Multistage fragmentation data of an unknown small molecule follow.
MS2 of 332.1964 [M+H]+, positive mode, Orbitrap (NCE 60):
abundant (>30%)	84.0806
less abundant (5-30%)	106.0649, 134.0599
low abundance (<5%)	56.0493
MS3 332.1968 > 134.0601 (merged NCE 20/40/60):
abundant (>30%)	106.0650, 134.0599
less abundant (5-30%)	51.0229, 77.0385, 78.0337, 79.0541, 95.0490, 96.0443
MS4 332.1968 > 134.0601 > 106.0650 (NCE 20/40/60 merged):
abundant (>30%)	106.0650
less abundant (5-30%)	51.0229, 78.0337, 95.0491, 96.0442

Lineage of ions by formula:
C18H26N3O3+ -(C10H18N2O2)-> C8H8NO+ -(CO)-> C7H8N+
Question: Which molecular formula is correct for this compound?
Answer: C18H25N3O3
Question: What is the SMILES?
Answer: CC(C(=O)N1CCCCC1C(=O)N1CCOCC1)c1cccnc1
